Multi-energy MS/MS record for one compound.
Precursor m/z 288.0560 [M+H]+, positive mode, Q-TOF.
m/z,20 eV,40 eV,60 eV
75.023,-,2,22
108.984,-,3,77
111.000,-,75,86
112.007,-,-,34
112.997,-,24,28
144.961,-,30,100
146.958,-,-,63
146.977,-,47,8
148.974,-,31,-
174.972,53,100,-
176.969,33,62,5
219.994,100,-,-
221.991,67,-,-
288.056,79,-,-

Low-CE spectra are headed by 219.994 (C8H8Cl2NO2+); high-CE spectra are headed by 144.961 (C6H3Cl2+).
1. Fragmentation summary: 219.994 C8H8Cl2NO2+, 174.972 C7H5Cl2O+, 146.977 C6H5Cl2+, 144.961 C6H3Cl2+, 112.007 C6H5Cl+, 111.000 C6H4Cl+, 108.984 C6H2Cl+, 75.023 C6H3+
2. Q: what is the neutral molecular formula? C13H15Cl2NO2
3. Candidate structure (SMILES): O=C(COc1cc(Cl)ccc1Cl)NC1CCCC1
